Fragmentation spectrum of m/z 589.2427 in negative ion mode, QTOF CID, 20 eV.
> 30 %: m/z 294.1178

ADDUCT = [2M-H]-
NEUTRAL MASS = 295.1242
FORMULA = C15H21NO3S
FRAGMENTS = 294.1178 C15H20NO3S-
RDBE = 6
